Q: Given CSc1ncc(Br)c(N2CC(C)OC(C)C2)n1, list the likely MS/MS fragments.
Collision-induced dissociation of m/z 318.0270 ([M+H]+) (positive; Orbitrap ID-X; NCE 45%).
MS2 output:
59.0489, 5; 79.0538, 6; 81.0695, 8; 146.9548, 6; 180.0586, 10; 186.9861, 5; 202.9269, 8; 211.9814, 7; 217.9380, 9; 218.9462, 5; 219.9536, 9; 231.9536, 6; 232.9739, 60; 259.9848, 100; 300.0162, 7; 318.0265, 30
